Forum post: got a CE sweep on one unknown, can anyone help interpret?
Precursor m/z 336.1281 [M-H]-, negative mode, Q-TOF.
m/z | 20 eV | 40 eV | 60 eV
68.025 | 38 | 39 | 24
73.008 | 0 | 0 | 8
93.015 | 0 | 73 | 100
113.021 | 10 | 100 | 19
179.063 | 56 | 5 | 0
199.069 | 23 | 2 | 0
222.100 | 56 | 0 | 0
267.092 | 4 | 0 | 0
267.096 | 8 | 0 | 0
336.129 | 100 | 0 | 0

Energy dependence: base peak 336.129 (C15H16F2N5O2-) at low CE -> 93.015 (C6H2F-) at high CE.
FORMULA	C15H17F2N5O2
SMILES	O=C(CCCn1cncn1)NCCNC(=O)c1ccc(F)cc1F
